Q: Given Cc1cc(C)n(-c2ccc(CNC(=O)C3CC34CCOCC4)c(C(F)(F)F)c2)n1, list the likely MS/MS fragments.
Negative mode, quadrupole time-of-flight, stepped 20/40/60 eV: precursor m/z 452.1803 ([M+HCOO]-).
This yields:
199.067  4 = C12H8FN2-, 228.095  21 = C13H11FN3-, 236.082  5, 239.080  18 = C12H10F3N2-, 256.090  2, 288.149  7 = C19H18N3-, 316.147  16, 346.155  10 = C21H20N3O2-, 366.163  6 = C21H21FN3O2-, 406.176  100 = C21H23F3N3O2-
CCS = 210.5
